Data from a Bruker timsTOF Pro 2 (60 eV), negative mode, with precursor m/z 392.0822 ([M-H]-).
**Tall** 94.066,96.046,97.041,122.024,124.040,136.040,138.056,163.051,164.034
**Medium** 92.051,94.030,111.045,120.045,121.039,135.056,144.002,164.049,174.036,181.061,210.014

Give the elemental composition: C18H17ClFN3O4
Proposed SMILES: Cc1cc(O)cc(=O)n1CC(=O)NC1CC(=O)N(c2ccc(Cl)c(F)c2)C1
